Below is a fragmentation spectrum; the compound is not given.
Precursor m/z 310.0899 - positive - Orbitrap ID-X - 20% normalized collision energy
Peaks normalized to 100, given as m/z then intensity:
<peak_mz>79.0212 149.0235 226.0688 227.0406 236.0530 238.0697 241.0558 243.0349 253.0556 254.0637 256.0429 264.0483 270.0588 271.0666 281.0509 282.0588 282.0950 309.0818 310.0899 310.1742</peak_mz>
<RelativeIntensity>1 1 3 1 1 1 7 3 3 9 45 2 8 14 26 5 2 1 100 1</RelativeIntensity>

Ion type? [M+H]+. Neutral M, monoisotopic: 309.0823. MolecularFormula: C18H15NO2S. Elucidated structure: C#CCOc1ccc(-c2nc3ccccc3s2)cc1OCC.
